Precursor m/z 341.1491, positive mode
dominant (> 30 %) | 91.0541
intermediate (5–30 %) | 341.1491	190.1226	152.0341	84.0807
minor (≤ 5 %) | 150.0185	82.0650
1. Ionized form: [M+H]+
2. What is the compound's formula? C19H20N2O4
3. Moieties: carboxylic acid, amide, benzene ring, pyridine, pyrrolidine
4. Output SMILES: O=C(O)c1cncc(C(=O)N2CCC(COCc3ccccc3)C2)c1
5. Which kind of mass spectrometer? Orbitrap ID-X
6. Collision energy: 30% (normalized)
